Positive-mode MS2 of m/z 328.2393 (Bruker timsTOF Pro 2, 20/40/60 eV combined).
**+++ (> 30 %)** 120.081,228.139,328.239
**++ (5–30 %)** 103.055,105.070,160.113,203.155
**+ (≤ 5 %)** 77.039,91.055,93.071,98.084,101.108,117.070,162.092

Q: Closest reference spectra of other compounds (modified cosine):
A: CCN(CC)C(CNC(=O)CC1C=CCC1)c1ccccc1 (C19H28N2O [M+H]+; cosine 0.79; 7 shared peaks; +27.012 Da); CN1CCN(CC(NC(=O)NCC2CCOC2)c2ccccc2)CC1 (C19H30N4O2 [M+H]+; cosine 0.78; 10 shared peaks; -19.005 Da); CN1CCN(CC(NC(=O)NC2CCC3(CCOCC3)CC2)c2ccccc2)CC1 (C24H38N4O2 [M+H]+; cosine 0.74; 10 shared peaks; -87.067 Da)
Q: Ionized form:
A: [M+H]+
Q: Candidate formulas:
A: C18H34NO2P (-2.1 ppm), C20H29N3O (+2.9 ppm), C15H29F4N3 (+6.9 ppm), C13H26FN9 (+7.7 ppm); 11 CHNOPSFCl formulas within 10 ppm
Q: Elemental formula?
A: C20H29N3O
Q: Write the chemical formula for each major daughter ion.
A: 228.139 C15H18NO+, 203.155 C13H19N2+, 120.081 C8H10N+
Q: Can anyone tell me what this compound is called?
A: 2-(cyclopent-2-en-1-yl)-N-[2-(4-methylpiperazin-1-yl)-1-phenylethyl]acetamide
Q: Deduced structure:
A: CN1CCN(CC(NC(=O)CC2C=CCC2)c2ccccc2)CC1
